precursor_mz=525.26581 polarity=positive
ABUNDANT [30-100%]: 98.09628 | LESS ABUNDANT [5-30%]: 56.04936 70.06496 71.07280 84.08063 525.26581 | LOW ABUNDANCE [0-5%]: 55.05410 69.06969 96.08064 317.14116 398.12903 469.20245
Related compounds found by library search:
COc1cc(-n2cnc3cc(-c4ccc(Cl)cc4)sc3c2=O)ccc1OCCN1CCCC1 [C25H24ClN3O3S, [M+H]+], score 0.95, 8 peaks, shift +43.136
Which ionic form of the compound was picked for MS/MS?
[M+H]+
Which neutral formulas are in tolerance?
C19H40F4N6O2S2 (-0.9 ppm), C16H41FN8O6S2 (+2.1 ppm), C27H36N6O3S (+3.0 ppm), C16H36ClF3N10O4 (+4.5 ppm); 151 CHNOPSFCl formulas within 5 ppm
State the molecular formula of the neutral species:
C27H36N6O3S
Are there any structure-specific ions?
70.06496 = pyrrolinium (proline/pyrrolidine immonium)
Any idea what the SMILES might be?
N1(CCOc2ccc(Nc3ncc(C)c(Nc4cccc(S(=O)(=O)NC(C)(C)C)c4)n3)cc2)CCCC1
Identify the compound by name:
Fedratinib
Which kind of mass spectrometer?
Orbitrap ID-X
CE:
NCE 20/45/60 merged
